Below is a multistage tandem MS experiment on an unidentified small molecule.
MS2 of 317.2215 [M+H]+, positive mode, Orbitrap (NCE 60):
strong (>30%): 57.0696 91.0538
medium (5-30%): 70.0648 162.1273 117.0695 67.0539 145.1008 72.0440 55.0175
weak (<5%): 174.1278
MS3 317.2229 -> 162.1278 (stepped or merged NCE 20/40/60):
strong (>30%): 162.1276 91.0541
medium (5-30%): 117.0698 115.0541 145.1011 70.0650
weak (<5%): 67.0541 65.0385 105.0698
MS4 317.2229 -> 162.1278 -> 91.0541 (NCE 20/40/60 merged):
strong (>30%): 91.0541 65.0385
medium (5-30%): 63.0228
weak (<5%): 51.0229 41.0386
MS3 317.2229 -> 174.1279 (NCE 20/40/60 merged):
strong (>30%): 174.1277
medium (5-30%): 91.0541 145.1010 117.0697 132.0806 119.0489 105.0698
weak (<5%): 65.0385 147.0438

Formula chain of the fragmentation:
C19H29N2O2+ -(C8H13NO2)-> C11H16N+ -(C4H9N)-> C7H7+
C19H29N2O2+ -(C7H13NO2)-> C12H16N+
FORMULA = C19H28N2O2
SMILES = CC(C)(C)C(=O)NCCC(=O)N1CCCC1Cc1ccccc1
